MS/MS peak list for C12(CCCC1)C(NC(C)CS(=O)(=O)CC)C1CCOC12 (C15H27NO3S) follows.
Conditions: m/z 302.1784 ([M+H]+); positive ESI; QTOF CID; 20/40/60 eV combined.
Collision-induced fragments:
ion 77.0391: 9 = C6H5+
ion 79.0548: 22 = C6H7+
ion 81.0704: 18 = C6H9+
ion 83.0497: 35 = C5H7O+
ion 91.0547: 18 = C7H7+
ion 95.0860: 9 = C7H11+
ion 105.0704: 18 = C8H9+
ion 107.0859: 15 = C8H11+
ion 133.1015: 12 = C10H13+
ion 151.1122: 100 = C10H15O+
ion 152.0742: 10 = C5H14NO2S+
ion 302.1788: 35 = C15H28NO3S+
